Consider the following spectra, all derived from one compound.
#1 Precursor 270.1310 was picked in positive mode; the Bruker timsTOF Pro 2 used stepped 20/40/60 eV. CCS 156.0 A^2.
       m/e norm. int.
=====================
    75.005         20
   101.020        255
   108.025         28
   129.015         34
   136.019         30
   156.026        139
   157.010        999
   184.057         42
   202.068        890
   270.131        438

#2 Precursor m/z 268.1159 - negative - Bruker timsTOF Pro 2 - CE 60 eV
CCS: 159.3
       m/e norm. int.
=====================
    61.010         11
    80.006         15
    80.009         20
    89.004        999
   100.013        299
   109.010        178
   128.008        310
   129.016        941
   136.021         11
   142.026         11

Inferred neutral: 269.1237 from 270.1310 as [M+H]+; 269.1232 from 268.1159 as [M-H]-
Question: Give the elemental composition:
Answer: C14H17F2NO2
Question: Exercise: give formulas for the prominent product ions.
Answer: from the [M+H]+ precursor, 202.068 C9H10F2NO2+, 184.057 C9H8F2NO+, 157.010 C7H3F2O2+, 156.026 C7H4F2NO+, 101.020 C5H3F2+
Question: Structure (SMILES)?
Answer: CCN(C(=O)c1c(O)cc(F)cc1F)C1CCCC1
